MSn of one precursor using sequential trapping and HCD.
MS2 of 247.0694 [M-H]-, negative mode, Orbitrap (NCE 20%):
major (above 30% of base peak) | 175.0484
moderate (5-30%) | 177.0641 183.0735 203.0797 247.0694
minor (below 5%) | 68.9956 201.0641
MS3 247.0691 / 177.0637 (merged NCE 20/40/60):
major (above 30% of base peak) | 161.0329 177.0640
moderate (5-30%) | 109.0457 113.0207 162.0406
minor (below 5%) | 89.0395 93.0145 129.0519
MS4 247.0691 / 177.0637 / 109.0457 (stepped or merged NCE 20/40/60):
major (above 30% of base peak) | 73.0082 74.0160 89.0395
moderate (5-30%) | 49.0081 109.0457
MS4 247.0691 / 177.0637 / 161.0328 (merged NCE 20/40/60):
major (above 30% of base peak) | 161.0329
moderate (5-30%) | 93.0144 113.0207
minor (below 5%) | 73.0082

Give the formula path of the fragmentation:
C10H10F3N2O2-, minus C3H2O2 gives C7H8F3N2-, minus CH4 gives C6H4F3N2-
1. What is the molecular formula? C10H11F3N2O2
2. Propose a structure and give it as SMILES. CC(C(=O)O)n1nc(C(F)(F)F)cc1C1CC1
